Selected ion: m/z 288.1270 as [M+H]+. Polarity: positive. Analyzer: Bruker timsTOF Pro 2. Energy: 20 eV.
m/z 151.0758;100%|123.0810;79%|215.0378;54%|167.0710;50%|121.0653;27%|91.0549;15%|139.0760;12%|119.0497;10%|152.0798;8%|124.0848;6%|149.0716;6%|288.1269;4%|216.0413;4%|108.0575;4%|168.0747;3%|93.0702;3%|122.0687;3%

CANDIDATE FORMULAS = C13H21NO4S (+2.1 ppm), C8H16F3N5O3 (-2.8 ppm), C15H23Cl2N (-3.6 ppm); 26 CHNOPSFCl formulas within 10 ppm
FORMULA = C13H21NO4S
SMILES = COc1cc(S(=O)(=O)NCC(C)C)c(OC)cc1C
